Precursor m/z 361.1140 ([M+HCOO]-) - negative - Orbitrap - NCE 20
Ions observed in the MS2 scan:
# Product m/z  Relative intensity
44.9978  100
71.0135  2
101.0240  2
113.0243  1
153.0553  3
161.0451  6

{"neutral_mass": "316.1158", "formula": "C14H20O8", "smiles": "COc1ccc(OC2OC(CO)C(O)C(O)C2O)cc1OC", "name": "3,4-Dimethoxyphenyl beta-D-glucoside", "reported_from": "Picea abies"}
